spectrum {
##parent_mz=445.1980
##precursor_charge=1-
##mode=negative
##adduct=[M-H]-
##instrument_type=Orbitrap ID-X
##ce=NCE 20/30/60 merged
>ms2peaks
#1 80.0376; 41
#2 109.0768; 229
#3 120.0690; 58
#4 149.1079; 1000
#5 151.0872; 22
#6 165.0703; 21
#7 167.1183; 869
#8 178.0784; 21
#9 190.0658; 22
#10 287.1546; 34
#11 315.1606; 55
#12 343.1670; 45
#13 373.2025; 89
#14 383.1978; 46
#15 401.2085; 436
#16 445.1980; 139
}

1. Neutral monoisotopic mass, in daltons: 446.2066
2. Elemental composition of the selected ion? C24H25N6O3-
3. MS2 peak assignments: 401.2085 C23H25N6O-, 167.1183 C9H15N2O-, 149.1079 C9H13N2-, 120.0690 C7H8N2-, 109.0768 C6H9N2-
4. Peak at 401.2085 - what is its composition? C23H25N6O-
5. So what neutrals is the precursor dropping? CO2 (carbon dioxide) to 401.2085
6. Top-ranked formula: C24H26N6O3
7. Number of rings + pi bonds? 15
8. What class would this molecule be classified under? Benzene and substituted derivatives / Biphenyls and derivatives
9. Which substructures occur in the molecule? carboxylic acid; alcohol; benzene ring; imidazole
10. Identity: Olmesartan
11. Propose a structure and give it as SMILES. CCCc1nc(C(C)(C)O)c(C(=O)O)n1Cc1ccc(-c2ccccc2-c2nn[nH]n2)cc1
